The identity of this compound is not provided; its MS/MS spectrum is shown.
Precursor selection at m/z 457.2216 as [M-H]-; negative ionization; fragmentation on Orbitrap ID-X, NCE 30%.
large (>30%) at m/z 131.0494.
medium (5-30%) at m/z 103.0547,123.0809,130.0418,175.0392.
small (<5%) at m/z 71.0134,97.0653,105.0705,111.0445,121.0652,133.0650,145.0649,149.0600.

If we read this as [M-H]-, the neutral should be 457.2216 + 1.0073 = 458.2289 Da.
The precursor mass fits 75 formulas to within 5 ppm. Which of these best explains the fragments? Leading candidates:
C24H33F3O5 +1.9 ppm, 100%
C22H30N6O5 +2.4 ppm, 100%
C26H34O7 -3.4 ppm, 100%
Coverage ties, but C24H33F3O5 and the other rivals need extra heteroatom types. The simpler C26H34O7 is right (-3.4 ppm; RDBE 10).
What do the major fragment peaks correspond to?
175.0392 C10H7O3-, loss of C16H26O4
131.0494 C9H7O-, loss of C17H26O6
130.0418 C9H6O-, loss of C17H27O6
123.0809 C8H11O-, loss of C18H22O6
103.0547 C8H7-, loss of C18H26O7
Portions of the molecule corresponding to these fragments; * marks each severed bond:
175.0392 *C(=O)C=CC=CC=CC=CC(=O)O
123.0809 *C1(C)OC1CC=C(C)C
103.0547 *C=CC=CC=CC=C*
What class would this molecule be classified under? Fatty acids and conjugates
So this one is fumagillin, C26H34O7, with SMILES COC1C(OC(=O)C=CC=CC=CC=CC(=O)O)CCC2(CO2)C1C1(C)OC1CC=C(C)C.
